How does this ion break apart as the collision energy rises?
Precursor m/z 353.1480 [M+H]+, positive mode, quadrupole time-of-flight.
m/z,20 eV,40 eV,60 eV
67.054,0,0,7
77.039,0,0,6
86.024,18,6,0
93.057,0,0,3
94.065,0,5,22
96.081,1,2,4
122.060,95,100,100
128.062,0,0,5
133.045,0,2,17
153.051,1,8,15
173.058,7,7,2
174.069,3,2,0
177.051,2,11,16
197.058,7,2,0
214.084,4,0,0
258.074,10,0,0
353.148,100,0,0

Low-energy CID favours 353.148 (C18H20F3N2O2+), whereas high-energy CID favours 122.060 (C7H8NO+).
- What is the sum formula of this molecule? C18H19F3N2O2
- SMILES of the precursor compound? Cc1ccc(C(=O)N2CC(O)CC2c2cccc(C(F)(F)F)c2)n1C
- Chemical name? 1-(1,5-dimethyl-1H-pyrrole-2-carbonyl)-5-[3-(trifluoromethyl)phenyl]pyrrolidin-3-ol
